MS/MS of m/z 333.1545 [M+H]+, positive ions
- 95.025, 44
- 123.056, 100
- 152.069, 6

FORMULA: C14H19F3N4O2
FRAGMENTS: 152.069 C6H9F3N+
GROUPS: amide; piperidine; pyrazole; trifluoromethyl
SMILES: CCn1cc(C(=O)NC2CCC(C(F)(F)F)N(C(C)=O)C2)cn1
NAME: N-[1-acetyl-6-(trifluoromethyl)piperidin-3-yl]-1-ethyl-1H-pyrazole-4-carboxamide
INSTRUMENT: Bruker timsTOF Pro 2
COLLISION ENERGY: 40 eV
CCS: 172.4
